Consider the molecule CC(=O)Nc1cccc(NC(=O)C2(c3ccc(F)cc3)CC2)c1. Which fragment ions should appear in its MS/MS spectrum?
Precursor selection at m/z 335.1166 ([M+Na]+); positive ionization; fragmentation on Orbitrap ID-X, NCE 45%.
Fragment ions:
strong (>30%): 85.052 [C4H7NO+] 155.027
medium (5-30%): 84.044 [C4H6NO+] 100.039 171.022
weak (<5%): 56.049 [C3H6N+] 57.057 [C3H7N+] 98.096 126.996 189.033 272.071
